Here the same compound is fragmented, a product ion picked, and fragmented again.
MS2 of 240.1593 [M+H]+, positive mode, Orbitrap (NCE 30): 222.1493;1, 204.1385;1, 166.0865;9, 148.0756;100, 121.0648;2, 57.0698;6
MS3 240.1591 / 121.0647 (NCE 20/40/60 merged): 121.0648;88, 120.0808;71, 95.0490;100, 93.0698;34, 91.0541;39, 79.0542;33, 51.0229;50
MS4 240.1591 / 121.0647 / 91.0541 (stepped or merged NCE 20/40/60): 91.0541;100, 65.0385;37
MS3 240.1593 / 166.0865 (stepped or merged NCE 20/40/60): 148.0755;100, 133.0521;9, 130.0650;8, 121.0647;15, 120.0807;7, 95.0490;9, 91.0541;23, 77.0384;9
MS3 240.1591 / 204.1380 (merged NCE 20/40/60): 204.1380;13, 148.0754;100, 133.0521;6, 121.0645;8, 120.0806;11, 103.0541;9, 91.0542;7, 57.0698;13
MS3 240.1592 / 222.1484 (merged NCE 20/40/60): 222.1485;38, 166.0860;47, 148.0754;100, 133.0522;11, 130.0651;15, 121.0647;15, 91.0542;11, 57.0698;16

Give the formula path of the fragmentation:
C13H22NO3+, minus C5H13NO2 gives C8H9O+, minus CH2O gives C7H7+
C13H22NO3+, minus C4H10O gives C9H12NO2+
C13H22NO3+, minus H4O2 gives C13H18NO+
C13H22NO3+, minus H2O gives C13H20NO2+
formula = C13H21NO3
smiles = CC(C)(C)NCC(O)c1ccc(O)c(CO)c1
name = Salbutamol
